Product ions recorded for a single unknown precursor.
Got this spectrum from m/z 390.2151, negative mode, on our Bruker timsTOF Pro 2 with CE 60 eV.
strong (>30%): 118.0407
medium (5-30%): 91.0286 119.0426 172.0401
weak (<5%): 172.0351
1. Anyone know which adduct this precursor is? [M+HCOO]-
2. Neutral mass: 345.2165
3. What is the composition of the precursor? C19H28N5O4-
4. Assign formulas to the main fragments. 118.0407 C6H4N3-
5. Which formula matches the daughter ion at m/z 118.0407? C6H4N3-
6. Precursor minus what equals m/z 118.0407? C13H24N2O4
7. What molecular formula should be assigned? C18H27N5O2
8. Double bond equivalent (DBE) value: 8
9. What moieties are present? methoxy, urea, pyridine
10. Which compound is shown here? 3-{[1-(methoxymethyl)cyclobutyl]methyl}-1-(2-methyl-1-{[1,2,4]triazolo[4,3-a]pyridin-3-yl}propyl)urea
11. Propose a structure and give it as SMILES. C(C)(C)C(NC(=O)NCC1(COC)CCC1)c1nnc2ccccn12
